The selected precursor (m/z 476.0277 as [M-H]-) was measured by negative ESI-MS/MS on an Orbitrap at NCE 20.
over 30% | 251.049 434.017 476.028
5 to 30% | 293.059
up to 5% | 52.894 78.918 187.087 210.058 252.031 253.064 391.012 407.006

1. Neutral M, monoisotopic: 477.0358
2. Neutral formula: C20H20BrN3O4S
3. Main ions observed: 434.017 C18H17BrN3O3S-, 391.012 C17H16BrN2O2S-, 293.059 C13H13N2O4S-, 251.049 C11H11N2O3S-
4. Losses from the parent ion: C2H2O (ketene) to 434.017
5. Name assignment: N-[4-(3-{[(4-BROMOPHENYL)METHYL]SULFAMOYL}-4-METHYLPHENYL)-3-METHYL-1,2-OXAZOL-5-YL]ACETAMIDE
6. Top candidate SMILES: CC(=O)Nc1onc(C)c1-c1ccc(C)c(S(=O)(=O)NCc2ccc(Br)cc2)c1
